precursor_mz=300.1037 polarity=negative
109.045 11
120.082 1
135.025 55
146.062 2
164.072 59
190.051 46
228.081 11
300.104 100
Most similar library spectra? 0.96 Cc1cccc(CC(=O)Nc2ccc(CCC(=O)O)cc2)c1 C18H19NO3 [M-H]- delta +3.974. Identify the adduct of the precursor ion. [M-H]-. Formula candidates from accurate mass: C17H16FNO3 (-1.5 ppm), C8H18F2N5O3P (-1.8 ppm), C14H20ClNO4 (+9.6 ppm); 41 CHNOPSFCl formulas within 10 ppm. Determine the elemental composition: C17H16FNO3. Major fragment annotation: 190.051 C10H8NO3-, 164.072 C9H10NO2-, 135.025 C8H4FO-, 109.045 C7H6F-. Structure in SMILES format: O=C(O)CCc1ccc(NC(=O)Cc2cccc(F)c2)cc1. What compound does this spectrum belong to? 3-{4-[2-(3-fluorophenyl)acetamido]phenyl}propanoic acid. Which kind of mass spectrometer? Bruker timsTOF Pro 2. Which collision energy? 20 eV. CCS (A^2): 184.0.
